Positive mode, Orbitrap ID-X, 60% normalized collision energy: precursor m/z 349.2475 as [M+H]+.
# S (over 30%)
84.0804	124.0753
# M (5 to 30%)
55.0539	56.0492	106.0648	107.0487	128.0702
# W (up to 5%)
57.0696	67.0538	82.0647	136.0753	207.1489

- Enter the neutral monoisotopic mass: 348.2413
- What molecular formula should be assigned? C20H32N2O3
- Fragment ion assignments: 124.0753 C7H10NO+, 84.0804 C5H10N+, 56.0492 C3H6N+
- how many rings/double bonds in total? 6
- SMILES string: Cc1cc(N)c(OC(C)C)cc1C1CCN(C(=O)OC(C)(C)C)CC1
